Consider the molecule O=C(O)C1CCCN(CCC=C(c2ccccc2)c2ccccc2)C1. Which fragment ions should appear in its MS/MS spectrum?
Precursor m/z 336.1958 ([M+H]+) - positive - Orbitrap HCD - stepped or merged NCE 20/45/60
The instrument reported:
strong (>30%): 129.070 [C10H9+] 91.054 [C7H7+] 336.197 [C22H26NO2+]
medium (5-30%): 128.062 [C10H8+] 207.117 [C16H15+]
weak (<5%): 145.065 168.102 142.086 [C7H12NO2+]
